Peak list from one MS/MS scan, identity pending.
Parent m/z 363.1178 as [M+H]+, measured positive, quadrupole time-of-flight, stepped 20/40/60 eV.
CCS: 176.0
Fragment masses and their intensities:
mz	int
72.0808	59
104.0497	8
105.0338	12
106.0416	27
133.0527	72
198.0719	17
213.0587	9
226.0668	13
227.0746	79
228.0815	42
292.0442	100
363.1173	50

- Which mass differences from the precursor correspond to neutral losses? C4H9N (pyrrolidine) to 292.0442
- From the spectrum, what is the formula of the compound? C18H19FN2O3S
- Molecular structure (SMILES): Cc1cccc(NS(=O)(=O)c2ccccc2F)c1C(=O)N1CCCC1
